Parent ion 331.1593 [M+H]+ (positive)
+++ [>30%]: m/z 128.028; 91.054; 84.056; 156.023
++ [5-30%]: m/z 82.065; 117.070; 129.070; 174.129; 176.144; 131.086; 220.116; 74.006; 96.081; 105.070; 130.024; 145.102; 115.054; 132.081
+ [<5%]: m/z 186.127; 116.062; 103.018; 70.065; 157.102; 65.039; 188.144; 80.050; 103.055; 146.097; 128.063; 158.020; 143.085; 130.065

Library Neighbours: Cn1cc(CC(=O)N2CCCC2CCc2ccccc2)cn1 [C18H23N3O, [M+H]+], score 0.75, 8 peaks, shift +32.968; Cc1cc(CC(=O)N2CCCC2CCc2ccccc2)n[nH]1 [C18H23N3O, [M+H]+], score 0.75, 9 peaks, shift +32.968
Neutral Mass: 330.1514
Candidate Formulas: C17H28ClO2P (+1.5 ppm), C17H22N4OS (+1.8 ppm), C16H27ClN2OS (-3.8 ppm), C11H27ClN4O3S (+8.4 ppm), C17H27FOS2 (+10.0 ppm); 46 CHNOPSFCl formulas within 10 ppm
Formula: C17H22N4OS
Fragments: 156.023 C5H6N3OS+, 128.028 C4H6N3S+, 91.054 C7H7+, 84.056 C3H6N3+, 82.065 C5H8N+
Diagnostic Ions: 91.054 = benzyl/tropylium
Name: 1-(4-benzylpiperidin-1-yl)-2-[(4-methyl-4H-1,2,4-triazol-3-yl)sulfanyl]ethan-1-one
Smiles: Cn1cnnc1SCC(=O)N1CCC(Cc2ccccc2)CC1
Instrument: Bruker timsTOF Pro 2
Collision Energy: 60 eV
Ccs: 183.7
